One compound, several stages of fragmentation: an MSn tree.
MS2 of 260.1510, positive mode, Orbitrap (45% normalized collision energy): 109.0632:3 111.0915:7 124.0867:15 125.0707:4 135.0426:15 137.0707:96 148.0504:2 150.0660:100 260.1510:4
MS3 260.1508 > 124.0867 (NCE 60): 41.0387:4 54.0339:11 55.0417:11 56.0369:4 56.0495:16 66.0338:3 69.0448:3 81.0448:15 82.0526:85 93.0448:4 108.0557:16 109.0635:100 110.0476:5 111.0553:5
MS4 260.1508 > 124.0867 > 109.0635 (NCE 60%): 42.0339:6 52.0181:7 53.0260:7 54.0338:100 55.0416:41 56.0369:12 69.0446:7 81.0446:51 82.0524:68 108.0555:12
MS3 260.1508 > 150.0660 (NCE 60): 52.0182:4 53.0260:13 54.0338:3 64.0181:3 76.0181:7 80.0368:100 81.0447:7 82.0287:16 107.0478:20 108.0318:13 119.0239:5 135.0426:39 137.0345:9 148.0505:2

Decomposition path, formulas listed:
C13H18N5O+ -(C7H8N2O)-> C6H10N3+ -(CH3)-> C5H7N3+
C13H18N5O+ -(C6H10N2)-> C7H8N3O+
Adduct: [M+H]+
Formula: C13H17N5O
Smiles: N(C(=O)c1c(C)nn(C)c1C)c1ccc(NC)nc1
